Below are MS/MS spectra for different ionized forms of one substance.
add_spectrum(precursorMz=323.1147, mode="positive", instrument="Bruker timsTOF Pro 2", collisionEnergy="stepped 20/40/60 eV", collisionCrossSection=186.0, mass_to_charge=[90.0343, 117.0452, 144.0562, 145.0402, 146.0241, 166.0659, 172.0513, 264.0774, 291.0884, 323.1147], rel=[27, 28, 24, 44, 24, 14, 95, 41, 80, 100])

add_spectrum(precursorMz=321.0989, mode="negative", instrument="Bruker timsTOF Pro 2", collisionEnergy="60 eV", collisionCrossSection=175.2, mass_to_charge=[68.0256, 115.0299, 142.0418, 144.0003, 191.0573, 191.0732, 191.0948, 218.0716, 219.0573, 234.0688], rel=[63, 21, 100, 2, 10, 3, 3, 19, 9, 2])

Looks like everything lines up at 322.1074 from 323.1147 as [M+H]+, 322.1062 from 321.0989 as [M-H]- neutral.
formula: C17H14N4O3
fragments: from the [M+H]+ precursor, 291.0884 C16H11N4O2+, 172.0513 C9H6N3O+, 146.0241 C8H4NO2+, 144.0562 C8H6N3+, 90.0343 C6H4N+
name: methyl 2-[3-(1H-1,2,4-triazol-1-yl)benzamido]benzoate
smiles: COC(=O)c1ccccc1NC(=O)c1cccc(-n2cncn2)c1
